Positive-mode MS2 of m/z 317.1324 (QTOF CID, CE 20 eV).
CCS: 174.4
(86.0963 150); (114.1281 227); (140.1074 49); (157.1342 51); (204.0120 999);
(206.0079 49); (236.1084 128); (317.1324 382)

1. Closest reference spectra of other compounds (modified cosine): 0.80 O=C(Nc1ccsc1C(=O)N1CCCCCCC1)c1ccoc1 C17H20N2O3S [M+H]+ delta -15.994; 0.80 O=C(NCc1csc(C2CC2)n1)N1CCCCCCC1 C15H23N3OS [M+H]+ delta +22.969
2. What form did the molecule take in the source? [M+H]+
3. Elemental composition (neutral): C17H20N2O2S
4. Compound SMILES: C1CCC(CC)N(C(=O)c2ccc(-c3cccs3)[nH]c2=O)C1
